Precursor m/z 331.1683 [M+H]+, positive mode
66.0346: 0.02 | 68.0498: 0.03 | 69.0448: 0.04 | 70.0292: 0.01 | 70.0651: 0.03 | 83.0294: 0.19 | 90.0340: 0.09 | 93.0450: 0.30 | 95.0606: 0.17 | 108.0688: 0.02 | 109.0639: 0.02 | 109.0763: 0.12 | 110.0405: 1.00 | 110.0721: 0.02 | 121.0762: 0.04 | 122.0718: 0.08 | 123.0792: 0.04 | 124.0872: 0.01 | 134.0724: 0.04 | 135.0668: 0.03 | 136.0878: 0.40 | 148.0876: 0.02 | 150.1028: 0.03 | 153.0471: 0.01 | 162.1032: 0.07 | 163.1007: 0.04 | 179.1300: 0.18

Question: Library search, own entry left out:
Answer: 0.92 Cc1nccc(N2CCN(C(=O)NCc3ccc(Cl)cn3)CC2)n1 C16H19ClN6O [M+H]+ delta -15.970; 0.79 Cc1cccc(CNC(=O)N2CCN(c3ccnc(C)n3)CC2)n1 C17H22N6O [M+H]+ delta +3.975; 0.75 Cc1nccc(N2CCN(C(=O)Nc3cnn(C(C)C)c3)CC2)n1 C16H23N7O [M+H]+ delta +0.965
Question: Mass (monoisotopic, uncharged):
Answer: 330.1604
Question: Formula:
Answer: C16H19FN6O
Question: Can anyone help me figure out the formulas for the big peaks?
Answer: 110.0405 C6H5FN+; 109.0763 C6H9N2+; 95.0606 C5H7N2+; 93.0450 C5H5N2+; 90.0340 C6H4N+
Question: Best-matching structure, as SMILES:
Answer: Cc1nccc(N2CCN(C(=O)NCc3ncccc3F)CC2)n1
Question: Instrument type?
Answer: Bruker timsTOF Pro 2
Question: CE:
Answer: 60 eV
Question: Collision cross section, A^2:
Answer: 182.1
